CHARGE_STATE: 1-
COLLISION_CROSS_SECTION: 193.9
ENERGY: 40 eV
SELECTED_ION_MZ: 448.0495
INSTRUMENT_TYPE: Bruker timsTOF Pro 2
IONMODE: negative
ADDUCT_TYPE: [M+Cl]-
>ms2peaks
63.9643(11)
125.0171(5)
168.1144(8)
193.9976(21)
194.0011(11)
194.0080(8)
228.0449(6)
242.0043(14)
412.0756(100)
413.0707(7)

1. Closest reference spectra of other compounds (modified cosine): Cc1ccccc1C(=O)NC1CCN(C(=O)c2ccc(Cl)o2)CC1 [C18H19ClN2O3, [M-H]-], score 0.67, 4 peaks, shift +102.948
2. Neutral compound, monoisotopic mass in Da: 413.0788
3. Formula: C15H19ClF3N3O3S
4. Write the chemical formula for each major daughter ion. 412.0756 C15H18ClF3N3O3S-, 168.1144 C8H14N3O-, 63.9643 O2S-
5. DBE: 6
6. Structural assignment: CNC(=O)CN1CCC(NS(=O)(=O)c2ccc(Cl)cc2C(F)(F)F)CC1
7. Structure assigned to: 2-{4-[4-chloro-2-(trifluoromethyl)benzenesulfonamido]piperidin-1-yl}-N-methylacetamide
